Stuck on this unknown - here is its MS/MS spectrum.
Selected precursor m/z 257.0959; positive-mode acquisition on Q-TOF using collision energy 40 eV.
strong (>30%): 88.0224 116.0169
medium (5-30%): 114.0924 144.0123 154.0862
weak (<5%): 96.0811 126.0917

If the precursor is [M+H-H2O]+, then M = 257.0959 + 17.0033 = 274.0992 Da.
37 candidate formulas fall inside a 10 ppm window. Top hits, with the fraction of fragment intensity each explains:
C11H18N2O4S +1.7 ppm, 100%
C9H20F2N2OS2 +2.5 ppm, 64%
C8H19FN2O5S -2.5 ppm, 89%
C6H19ClN6O2S +4.8 ppm, 100%
C9H15FN6OS -7.4 ppm, 65%
Coverage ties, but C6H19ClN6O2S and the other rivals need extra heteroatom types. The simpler C11H18N2O4S is right (+1.7 ppm; RDBE 4).
Which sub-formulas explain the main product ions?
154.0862 C8H12NO2+, loss of C3H5NOS
144.0123 C5H6NO2S+, loss of C6H11NO
116.0169 C4H6NOS+, loss of C7H11NO2
114.0924 C6H12NO+, loss of C5H5NO2S
88.0224 C3H6NS+, loss of C8H11NO3
Putative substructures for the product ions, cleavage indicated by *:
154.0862 *CC(=O)NC(C)(C)CCC(*)=O
144.0123 *C(=O)CN1CSCC1=O
116.0169 *CN1CSCC1=O
Assigned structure CC(C)(CCC(=O)O)NC(=O)CN1CSCC1=O; molecular formula C11H18N2O4S.
